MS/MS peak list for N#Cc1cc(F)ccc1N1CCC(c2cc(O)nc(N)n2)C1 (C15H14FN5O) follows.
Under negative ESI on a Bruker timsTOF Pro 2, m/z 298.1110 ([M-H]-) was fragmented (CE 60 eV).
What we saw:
151.041[93] 135.036[1000] 134.038[59] 115.030[136] 107.061[303] 88.019[144]
